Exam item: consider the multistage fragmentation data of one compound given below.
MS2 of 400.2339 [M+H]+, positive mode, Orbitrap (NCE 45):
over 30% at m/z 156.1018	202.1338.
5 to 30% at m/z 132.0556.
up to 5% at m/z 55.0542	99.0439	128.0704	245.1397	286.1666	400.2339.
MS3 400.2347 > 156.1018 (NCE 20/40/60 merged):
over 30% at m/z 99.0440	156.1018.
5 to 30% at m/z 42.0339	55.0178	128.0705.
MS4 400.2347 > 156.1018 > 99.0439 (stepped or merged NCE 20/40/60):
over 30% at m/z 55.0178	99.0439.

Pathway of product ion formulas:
C21H30N5O3+ -(C13H16N4O)-> C8H14NO2+ -(C3H7N)-> C5H7O2+
1. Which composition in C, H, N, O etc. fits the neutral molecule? C21H29N5O3
2. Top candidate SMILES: O1CCOC12CCN(Cc1nc(-c3ccc(N4CCCC(C)C4)nc3)no1)CC2
